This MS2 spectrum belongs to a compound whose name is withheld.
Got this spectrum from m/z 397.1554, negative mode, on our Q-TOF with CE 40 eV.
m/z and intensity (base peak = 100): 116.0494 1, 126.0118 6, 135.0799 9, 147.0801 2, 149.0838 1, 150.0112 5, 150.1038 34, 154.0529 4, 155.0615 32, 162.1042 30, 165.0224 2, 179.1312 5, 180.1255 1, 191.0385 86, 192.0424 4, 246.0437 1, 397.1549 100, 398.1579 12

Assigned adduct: [M-H]-. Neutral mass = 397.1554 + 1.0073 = 398.1627 Da.
121 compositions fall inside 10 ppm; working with C20H23ClN6O (+1.2 ppm; RDBE 12).
Consistent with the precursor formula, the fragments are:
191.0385 C10H8ClN2-, loss of C10H14N4O
162.1042 C9H12N3-, loss of C11H10ClN3O
155.0615 C10H7N2-, loss of C10H15ClN4O
154.0529 C10H6N2-, loss of C10H16ClN4O
150.1038 C8H12N3-, loss of C12H10ClN3O
Interpreted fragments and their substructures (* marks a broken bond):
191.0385 *c1cc(C)n(-c2ccccc2Cl)n1
162.1042 *CCC(CC*)c1n[nH]c(CC)n1
155.0615 *c1cc(C)n(-c2ccccc2*)n1
154.0529 *c1cc(C)n(-c2ccccc2*)n1
So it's CCc1nc(C2CCN(C(=O)c3cc(C)n(-c4ccccc4Cl)n3)CC2)n[nH]1, which fits C20H23ClN6O.
